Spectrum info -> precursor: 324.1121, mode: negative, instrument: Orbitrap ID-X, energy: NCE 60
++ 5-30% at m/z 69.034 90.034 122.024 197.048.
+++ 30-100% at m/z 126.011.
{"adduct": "[M-H]-", "neutral_mass": "325.1193", "formula": "C15H20ClN3O3", "precursor_ion": "C15H19ClN3O3-", "smiles": "CC(C(=O)Nc1ccccc1Cl)N1CCC(O)(C(N)=O)CC1"}
